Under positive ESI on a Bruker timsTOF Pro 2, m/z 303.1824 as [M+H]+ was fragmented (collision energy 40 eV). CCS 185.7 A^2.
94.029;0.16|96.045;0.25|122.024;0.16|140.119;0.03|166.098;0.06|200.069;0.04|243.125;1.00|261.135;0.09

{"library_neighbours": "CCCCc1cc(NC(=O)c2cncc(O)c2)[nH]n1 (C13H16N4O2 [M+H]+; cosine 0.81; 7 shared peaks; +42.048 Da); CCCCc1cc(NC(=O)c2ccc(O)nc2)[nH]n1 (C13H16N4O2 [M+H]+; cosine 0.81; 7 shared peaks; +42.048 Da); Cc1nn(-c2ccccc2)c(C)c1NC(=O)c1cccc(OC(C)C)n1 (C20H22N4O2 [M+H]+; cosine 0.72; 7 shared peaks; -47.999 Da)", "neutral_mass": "302.1743", "formula": "C16H22N4O2", "groups": "amide, pyridine, pyrazole", "smiles": "CCCCc1cc(NC(=O)c2cncc(OC(C)C)c2)[nH]n1"}
